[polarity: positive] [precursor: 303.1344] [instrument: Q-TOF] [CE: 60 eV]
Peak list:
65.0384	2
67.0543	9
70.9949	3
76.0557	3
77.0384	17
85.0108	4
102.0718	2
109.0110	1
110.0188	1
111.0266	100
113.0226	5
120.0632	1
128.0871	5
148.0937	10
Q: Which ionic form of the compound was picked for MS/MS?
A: [M+H]+
Q: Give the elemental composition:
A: C14H20F2N2OS
Q: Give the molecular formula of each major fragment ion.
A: 148.0937 C7H12F2N+, 128.0871 C7H11FN+, 111.0266 C6H7S+, 85.0108 C4H5S+, 67.0543 C5H7+
Q: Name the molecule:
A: 2-(4,4-difluoro-3-methylpiperidin-1-yl)-N-[(3-methylthiophen-2-yl)methyl]acetamide
Q: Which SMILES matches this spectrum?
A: Cc1ccsc1CNC(=O)CN1CCC(F)(F)C(C)C1
